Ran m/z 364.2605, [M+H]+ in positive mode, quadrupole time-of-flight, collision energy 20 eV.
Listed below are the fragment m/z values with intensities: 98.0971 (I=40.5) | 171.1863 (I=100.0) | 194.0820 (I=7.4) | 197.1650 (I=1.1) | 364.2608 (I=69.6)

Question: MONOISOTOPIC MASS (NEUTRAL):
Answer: 363.2522
Question: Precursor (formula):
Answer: C20H34N3O3+
Question: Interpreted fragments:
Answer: 194.0820 C10H12NO3+; 171.1863 C10H23N2+; 98.0971 C6H12N+
Question: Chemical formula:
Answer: C20H33N3O3
Question: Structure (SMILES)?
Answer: CCc1[nH]c(C(=O)N2CCC(CN(C)C(C)C)CC2)c(C)c1C(=O)OC
